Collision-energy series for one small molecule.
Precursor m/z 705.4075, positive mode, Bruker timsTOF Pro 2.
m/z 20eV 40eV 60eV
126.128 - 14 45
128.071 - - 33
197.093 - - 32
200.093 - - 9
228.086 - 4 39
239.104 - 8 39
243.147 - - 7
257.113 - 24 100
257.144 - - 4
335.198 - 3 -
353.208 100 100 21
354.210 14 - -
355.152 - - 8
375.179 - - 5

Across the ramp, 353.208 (C18H29N2O5+) is the base peak at the low end and 257.113 (C11H17N2O5+) at the high end.
1. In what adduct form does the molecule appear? [2M+H]+
2. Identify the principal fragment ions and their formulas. 353.208 C18H29N2O5+; 257.113 C11H17N2O5+; 239.104 C11H15N2O4+; 197.093 C9H13N2O3+; 128.071 C6H10NO2+; 126.128 C8H16N+
3. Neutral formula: C18H28N2O5
4. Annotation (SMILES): O=C(O)CC1CN(C(=O)C2CC(=O)N(C3CCCCCC3)C2)CCO1
